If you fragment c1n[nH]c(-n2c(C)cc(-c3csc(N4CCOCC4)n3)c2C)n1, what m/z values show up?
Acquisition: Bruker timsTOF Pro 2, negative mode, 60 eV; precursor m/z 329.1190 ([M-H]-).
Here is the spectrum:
186.0786 999
183.0681 871
185.0823 719
184.0750 693
198.0783 317
271.0779 291
244.0659 260
217.0556 223
210.0788 179
184.0611 169
211.0746 149
202.0311 143
225.0878 134
161.0807 81
171.0570 67
257.0763 60
CCS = 187.7
